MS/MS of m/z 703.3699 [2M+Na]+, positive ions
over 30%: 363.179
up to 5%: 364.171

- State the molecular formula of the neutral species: C19H24N4O2
- Main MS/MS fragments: 363.179 C19H24N4NaO2+
- Instrument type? Bruker timsTOF Pro 2
- Collision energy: 20 eV
- Collision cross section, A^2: 268.7
